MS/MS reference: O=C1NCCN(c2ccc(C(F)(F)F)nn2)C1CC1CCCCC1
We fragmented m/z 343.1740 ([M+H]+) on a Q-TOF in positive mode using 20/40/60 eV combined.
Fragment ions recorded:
high: 190.059 [C7H7F3N3+], 343.175 [C16H22F3N4O+]
mid: 164.044 [C5H5F3N3+], 315.179 [C15H22F3N4+]
low: 116.032, 144.038, 163.048
CCS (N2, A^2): 181.5
